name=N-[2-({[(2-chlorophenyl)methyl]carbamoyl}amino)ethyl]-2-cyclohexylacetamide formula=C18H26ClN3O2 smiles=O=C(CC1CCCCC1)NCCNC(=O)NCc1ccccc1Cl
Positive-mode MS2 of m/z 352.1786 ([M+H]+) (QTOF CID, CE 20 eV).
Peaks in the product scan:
352.179 6
228.090 4
211.145 71
211.063 3
185.166 100
168.139 60
142.042 74
125.096 11
125.016 21
97.101 4
87.055 47
CCS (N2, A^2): 191.9
